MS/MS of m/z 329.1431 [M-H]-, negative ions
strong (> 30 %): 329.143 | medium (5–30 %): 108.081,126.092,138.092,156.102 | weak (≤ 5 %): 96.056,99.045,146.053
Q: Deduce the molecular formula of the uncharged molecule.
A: C14H20F2N4O3
Q: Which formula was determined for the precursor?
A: C14H19F2N4O3-
Q: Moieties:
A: urea, morpholine, pyrazole
Q: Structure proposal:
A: O=C(Nc1cnn(C)c1C(F)F)N1CCOC(C2CCCO2)C1
Q: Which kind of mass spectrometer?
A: Orbitrap ID-X
Q: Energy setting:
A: 20% (normalized)
